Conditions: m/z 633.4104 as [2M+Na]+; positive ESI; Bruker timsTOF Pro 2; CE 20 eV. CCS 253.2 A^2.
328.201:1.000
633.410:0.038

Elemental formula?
C17H27N3O2
